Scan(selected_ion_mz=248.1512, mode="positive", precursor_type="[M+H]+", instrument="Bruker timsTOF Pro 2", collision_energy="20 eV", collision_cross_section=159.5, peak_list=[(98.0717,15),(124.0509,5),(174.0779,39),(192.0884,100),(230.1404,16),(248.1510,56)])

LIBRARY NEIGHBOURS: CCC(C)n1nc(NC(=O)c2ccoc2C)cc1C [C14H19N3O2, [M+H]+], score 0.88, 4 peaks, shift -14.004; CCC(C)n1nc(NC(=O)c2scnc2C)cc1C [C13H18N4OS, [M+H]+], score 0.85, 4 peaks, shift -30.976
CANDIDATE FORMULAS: C9H18FN5O2 (-2.1 ppm), C12H17N5O (+2.5 ppm), C11H22ClN3O (-4.9 ppm); 7 CHNOPSFCl formulas within 10 ppm
FORMULA: C12H17N5O
FRAGMENTS: 230.1404 C12H16N5+, 192.0884 C8H10N5O+, 174.0779 C8H8N5+, 124.0509 C5H6N3O+, 98.0717 C4H8N3+
GROUPS: amide, pyrazole
SMILES: CCC(C)n1nc(NC(=O)c2cn[nH]c2)cc1C
NAME: N-[1-(butan-2-yl)-5-methyl-1H-pyrazol-3-yl]-1H-pyrazole-4-carboxamide
